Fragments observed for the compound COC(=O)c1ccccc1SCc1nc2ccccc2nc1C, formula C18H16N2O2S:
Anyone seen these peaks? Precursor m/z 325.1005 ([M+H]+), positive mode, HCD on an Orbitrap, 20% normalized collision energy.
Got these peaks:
- over 30%: 293.0745
- 5 to 30%: 325.1003 175.0864 157.0761
- up to 5%: 307.0901 158.0836
